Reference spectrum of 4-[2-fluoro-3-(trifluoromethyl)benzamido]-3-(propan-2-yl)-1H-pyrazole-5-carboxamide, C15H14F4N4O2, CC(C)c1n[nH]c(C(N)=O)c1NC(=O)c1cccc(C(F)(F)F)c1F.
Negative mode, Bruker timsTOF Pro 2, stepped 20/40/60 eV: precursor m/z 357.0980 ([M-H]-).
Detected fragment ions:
92.996;0.03 143.011;0.35 149.083;0.09 150.067;0.49 163.018;0.35 175.063;0.04 193.073;0.68 294.086;0.10 314.092;0.07 337.092;0.33 339.085;0.06 357.097;1.00
